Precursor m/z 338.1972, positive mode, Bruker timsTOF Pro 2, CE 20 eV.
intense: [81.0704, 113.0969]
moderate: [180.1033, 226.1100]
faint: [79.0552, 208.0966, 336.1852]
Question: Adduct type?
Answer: [M+H]+
Question: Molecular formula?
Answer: C18H27NO5
Question: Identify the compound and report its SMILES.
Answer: COC1CCCC(OC(=O)C(C)N2C(=O)C3CCCCC3C2=O)C1
